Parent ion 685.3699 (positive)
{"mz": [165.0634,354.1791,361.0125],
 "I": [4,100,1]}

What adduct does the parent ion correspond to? [2M+Na]+. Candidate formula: C18H25N3O3. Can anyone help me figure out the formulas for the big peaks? 354.1791 C18H25N3NaO3+; 165.0634 C6H10N2NaO2+. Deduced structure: CC(NC(=O)N1CC2COCC2(c2ccccc2)C1)C(=O)N(C)C. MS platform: Bruker timsTOF Pro 2. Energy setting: 20/40/60 eV combined. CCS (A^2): 256.1.
